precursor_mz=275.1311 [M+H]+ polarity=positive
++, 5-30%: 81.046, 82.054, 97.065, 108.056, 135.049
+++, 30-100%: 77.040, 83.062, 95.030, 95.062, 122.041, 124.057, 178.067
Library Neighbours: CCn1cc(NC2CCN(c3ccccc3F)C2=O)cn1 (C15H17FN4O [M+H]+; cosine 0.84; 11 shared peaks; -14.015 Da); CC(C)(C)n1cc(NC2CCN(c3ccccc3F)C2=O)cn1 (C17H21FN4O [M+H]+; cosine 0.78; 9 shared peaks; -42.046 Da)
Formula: C14H15FN4O
Precursor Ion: C14H16FN4O+
Fragments: 178.067 C10H9FNO+; 124.057 C7H7FN+; 122.041 C7H5FN+; 95.030 C6H4F+; 83.062 C4H7N2+
Groups: lactam, benzene ring, pyrazole, aryl fluoride
Smiles: Cn1cc(NC2CCN(c3ccccc3F)C2=O)cn1
Name: 1-(2-fluorophenyl)-3-[(1-methyl-1H-pyrazol-4-yl)amino]pyrrolidin-2-one
Instrument: Bruker timsTOF Pro 2
Collision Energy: 60 eV
